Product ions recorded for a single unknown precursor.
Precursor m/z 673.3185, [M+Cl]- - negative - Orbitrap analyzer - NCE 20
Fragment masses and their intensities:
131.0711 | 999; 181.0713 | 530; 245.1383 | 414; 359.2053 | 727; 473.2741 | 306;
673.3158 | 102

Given [M+Cl]-, one obtains M = 673.3185 - 34.9694 = 638.3491 Da.
Candidates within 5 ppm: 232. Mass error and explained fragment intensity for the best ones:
C34H54O9S +0.4 ppm, 100%
C26H50N6O12 +0.7 ppm, 100%
C30H54O14 -3.5 ppm, 100%
Rather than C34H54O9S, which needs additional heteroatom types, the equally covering C30H54O14 is selected (-3.5 ppm, RDBE 4).
Observed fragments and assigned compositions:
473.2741 C24H41O9-, loss of C6H13ClO5
359.2053 C18H31O7-, loss of C12H23ClO7
245.1383 C12H21O5-, loss of C18H33ClO9
181.0713 C6H13O6-, loss of C24H41ClO8
131.0711 C6H11O3-, loss of C24H43ClO11
Annotation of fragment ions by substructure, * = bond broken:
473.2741 *OC(=O)C(OC(=O)C(OC(=O)C(OC(=O)C(O)C(C)CC)C(C)CC)C(C)CC)C(C)CC
359.2053 *OC(=O)C(OC(=O)C(OC(=O)C(O)C(C)CC)C(C)CC)C(C)CC
245.1383 *OC(=O)C(OC(=O)C(O)C(C)CC)C(C)CC
181.0713 *OCC(O)C(O)C(O)C(O)CO
Formula C30H54O14 - structure C(C)(CC)C(OC(=O)C(OC(=O)C(O)C(C)CC)C(C)CC)C(=O)OC(C(=O)OCC(O)C(O)C(O)C(O)CO)C(C)CC.
What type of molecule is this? Peptidomimetics / Depsipeptides
